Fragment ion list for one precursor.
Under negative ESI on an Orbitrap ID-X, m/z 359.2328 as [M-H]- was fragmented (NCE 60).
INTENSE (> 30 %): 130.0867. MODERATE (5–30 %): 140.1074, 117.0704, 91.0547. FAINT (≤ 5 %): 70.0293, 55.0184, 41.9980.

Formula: C21H32N2O3
Smiles: CCC(C)C(NC(=O)C(C)N1CCC(Cc2ccccc2)CC1)C(=O)O
